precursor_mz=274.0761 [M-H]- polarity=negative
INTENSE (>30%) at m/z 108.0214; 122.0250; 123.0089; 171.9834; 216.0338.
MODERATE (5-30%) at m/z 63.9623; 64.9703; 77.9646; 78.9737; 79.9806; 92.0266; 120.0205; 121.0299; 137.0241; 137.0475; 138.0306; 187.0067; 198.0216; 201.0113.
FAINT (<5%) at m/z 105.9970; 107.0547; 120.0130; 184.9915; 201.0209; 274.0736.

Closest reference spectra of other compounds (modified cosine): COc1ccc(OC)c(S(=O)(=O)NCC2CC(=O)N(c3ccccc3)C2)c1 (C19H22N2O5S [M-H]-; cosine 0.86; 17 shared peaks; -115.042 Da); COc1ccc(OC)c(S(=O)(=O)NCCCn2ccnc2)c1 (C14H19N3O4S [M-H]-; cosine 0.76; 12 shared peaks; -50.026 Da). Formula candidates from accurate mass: C11H17NO5S (+2.3 ppm), C12H13N5OS (-2.6 ppm), C12H19ClNO2P (-3.0 ppm); 31 CHNOPSFCl formulas within 10 ppm. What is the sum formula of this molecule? C11H17NO5S. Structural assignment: COc1ccc(OC)c(S(=O)(=O)NCCCO)c1. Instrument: Bruker timsTOF Pro 2. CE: 40 eV. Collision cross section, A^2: 159.7.
